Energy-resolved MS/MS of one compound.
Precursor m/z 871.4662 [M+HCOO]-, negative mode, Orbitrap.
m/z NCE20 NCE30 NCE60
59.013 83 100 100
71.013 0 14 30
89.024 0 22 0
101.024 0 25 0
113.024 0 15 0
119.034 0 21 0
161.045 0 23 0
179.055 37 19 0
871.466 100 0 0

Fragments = 161.045 C6H9O5-, 119.034 C4H7O4-, 113.024 C5H5O3-, 101.024 C4H5O3-, 89.024 C3H5O3-, 71.013 C3H3O2-, 59.013 C2H3O2-
Formula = C43H70O15
Class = Steroids and steroid derivatives / Steroidal glycosides
Smiles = CC(=O)OC1C(OC2CCC34CC35CCC3(C)C(C6(C)CCC(C(C)(C)O)O6)C(O)CC3(C)C5CC(OC3OC(CO)C(O)C(O)C3O)C4C2(C)C)OCC(O)C1O
Name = Astragaloside II
